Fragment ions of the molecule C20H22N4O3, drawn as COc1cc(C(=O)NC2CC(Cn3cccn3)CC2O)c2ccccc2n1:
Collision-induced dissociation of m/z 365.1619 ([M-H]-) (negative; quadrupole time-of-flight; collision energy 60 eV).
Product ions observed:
143.0377[100%] 158.0611[19%][C10H8NO-] 67.0306[8%][C3H3N2-]
